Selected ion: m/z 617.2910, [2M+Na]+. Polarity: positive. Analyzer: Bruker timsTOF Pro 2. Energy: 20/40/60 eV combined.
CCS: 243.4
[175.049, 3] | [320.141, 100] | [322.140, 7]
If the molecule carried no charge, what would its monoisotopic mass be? 297.1511. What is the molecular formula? C14H23N3O2S. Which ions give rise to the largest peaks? 175.049 C7H8N2NaO2+. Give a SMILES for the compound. Cc1nc(CNC(=O)N2CCSC(C(C)C)C2)oc1C. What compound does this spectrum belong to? N-[(4,5-dimethyl-1,3-oxazol-2-yl)methyl]-2-(propan-2-yl)thiomorpholine-4-carboxamide.
